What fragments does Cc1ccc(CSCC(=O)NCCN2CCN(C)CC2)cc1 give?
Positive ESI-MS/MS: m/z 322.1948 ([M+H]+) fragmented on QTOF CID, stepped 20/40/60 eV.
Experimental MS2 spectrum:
77.039  82
79.054  84
101.107  72
103.055  58
105.070  999
127.123  32
222.096  176
322.196  606
Collision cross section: 173.0
